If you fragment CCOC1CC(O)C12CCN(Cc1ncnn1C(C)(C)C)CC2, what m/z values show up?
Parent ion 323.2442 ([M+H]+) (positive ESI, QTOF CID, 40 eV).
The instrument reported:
strong (>30%): 198.1493 [C11H20NO2+]
medium (5-30%): 152.1074 [C9H14NO+] 154.1231 [C9H16NO+] 267.1817 [C13H23N4O2+]
weak (<5%): 70.0658 [C4H8N+] 96.0812 [C6H10N+] 108.0812 [C7H10N+] 110.0969 [C7H12N+] 111.0668 [C4H7N4+] 124.1125 [C8H14N+] 126.0917 [C7H12NO+] 126.1281 [C8H16N+] 134.0968 [C9H12N+] 136.1124 [C9H14N+]
